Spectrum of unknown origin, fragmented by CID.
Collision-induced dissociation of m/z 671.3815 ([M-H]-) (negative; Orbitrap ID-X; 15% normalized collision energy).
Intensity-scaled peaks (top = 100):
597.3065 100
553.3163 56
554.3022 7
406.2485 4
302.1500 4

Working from [M-H]-: M = 671.3815 + 1.0073 = 672.3888 Da.
Mass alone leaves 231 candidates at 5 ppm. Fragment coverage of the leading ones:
C39H52N4O6 +0.1 ppm, 100%
C32H62Cl2N2O8 +0.7 ppm, 98%
C31H62ClN2O9P +0.9 ppm, 100%
Equal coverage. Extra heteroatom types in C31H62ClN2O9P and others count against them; C39H52N4O6 stands (+0.1 ppm, RDBE 16).
Consistent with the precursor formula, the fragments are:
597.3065 C35H41N4O5-, loss of C4H10O
554.3022 C34H40N3O4-, loss of C5H11NO2
553.3163 C34H41N4O3-, loss of C5H10O3
406.2485 C25H32N3O2-, loss of C14H19NO4
302.1500 C16H20N3O3-, loss of C23H31NO3
Explained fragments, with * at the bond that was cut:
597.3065 *C(=O)NC(Cc1ccccc1)C(O)CC(Cc1ccccc1)C(=O)NC(CC(C)C)C(=O)NC(Cc1ccccc1)C(N)=O
554.3022 *C(Cc1ccccc1)C(O)CC(Cc1ccccc1)C(=O)NC(CC(C)C)C(=O)NC(Cc1ccccc1)C(N)=O
553.3163 *NC(Cc1ccccc1)C(*)CC(Cc1ccccc1)C(=O)NC(CC(C)C)C(=O)NC(Cc1ccccc1)C(N)=O
302.1500 *C(=O)NC(CC(C)C)C(=O)NC(Cc1ccccc1)C(N)=O
Conclusion: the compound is CC(C)CC(NC(=O)C(Cc1ccccc1)CC(O)C(Cc1ccccc1)NC(=O)OC(C)(C)C)C(=O)NC(Cc1ccccc1)C(N)=O, formula C39H52N4O6.
